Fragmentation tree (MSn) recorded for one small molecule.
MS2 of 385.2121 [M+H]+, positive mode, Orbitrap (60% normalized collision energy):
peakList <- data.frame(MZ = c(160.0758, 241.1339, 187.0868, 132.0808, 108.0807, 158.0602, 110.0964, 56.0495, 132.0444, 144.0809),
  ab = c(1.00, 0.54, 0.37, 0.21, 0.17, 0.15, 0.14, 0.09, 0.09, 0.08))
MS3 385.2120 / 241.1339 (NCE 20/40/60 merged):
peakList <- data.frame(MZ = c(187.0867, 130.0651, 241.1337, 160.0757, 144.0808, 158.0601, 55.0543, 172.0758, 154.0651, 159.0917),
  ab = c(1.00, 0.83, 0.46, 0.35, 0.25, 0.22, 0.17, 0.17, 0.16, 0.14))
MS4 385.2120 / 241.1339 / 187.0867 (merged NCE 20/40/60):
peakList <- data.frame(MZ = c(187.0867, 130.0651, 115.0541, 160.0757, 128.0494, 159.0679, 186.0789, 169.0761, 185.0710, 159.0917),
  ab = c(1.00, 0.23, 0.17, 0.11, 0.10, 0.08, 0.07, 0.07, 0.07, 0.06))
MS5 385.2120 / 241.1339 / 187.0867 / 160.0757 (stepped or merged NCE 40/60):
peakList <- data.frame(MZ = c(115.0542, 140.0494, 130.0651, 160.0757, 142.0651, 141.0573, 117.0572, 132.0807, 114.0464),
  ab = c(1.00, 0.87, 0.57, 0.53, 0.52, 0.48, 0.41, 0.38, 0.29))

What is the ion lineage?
C22H29N2O4+, minus C7H12O3 gives C15H17N2O+, minus C4H6 gives C11H11N2O+, minus CHN gives C10H10NO+
1. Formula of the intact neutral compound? C22H28N2O4
2. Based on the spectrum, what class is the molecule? Organoheterocyclic compounds > Indolizidines
3. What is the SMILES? O=C1Nc2ccccc2C12CCN1CC(CC)C(C(=COC)C(=O)OC)CC12
4. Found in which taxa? Uncaria rhynchophylla, Uncaria tomentosa, among others
